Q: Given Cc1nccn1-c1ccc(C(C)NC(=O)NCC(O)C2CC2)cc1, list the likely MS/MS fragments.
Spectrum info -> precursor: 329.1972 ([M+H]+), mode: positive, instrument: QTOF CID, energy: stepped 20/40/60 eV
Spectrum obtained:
low abundance (≤ 5 %) | 118.0661 [C8H8N+] 144.0815
less abundant (5–30 %) | 158.0846 [C10H10N2+] 184.0878 [C11H10N3+] 202.1348 [C12H16N3+]
abundant (> 30 %) | 185.1061 228.1143 [C13H14N3O+] 329.1993 [C18H25N4O2+]
Collision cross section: 187.6
